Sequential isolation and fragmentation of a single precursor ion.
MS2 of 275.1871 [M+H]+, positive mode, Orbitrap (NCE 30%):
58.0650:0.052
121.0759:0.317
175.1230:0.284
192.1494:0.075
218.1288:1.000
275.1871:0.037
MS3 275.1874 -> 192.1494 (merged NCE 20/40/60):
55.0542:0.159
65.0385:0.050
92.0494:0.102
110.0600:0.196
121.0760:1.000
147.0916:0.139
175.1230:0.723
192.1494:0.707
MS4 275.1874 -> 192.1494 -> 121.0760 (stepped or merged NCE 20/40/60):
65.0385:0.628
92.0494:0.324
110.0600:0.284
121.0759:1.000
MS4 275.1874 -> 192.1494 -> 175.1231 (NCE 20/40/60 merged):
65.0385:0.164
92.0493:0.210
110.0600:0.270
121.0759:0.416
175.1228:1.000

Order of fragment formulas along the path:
C15H23N4O+ -(C4H5NO)-> C11H18N3+ -(C4H9N)-> C7H9N2+
C15H23N4O+ -(C4H5NO)-> C11H18N3+ -(H3N)-> C11H15N2+
Q: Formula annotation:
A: C15H22N4O
Q: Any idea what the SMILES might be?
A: C(=O)(NC1CC1)NC1CCN(c2cccc(C)n2)CC1
